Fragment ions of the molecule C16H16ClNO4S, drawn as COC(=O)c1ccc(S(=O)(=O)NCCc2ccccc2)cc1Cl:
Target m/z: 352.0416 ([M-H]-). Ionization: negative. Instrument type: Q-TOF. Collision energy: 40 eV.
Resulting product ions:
89.028 ... 34; 91.056 ... 290 (C7H7-); 105.034 ... 85 (C7H5O-); 111.001 ... 432 (C6H4Cl-); 118.066 ... 55 (C8H8N-); 125.003 ... 62; 141.012 ... 293 (C7H6ClO-); 148.041 ... 151; 169.006 ... 140 (C8H6ClO2-); 184.017 ... 301; 185.002 ... 1000; 232.969 ... 735 (C8H6ClO4S-); 247.978 ... 31 (C8H7ClNO4S-)
Collision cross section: 182.3
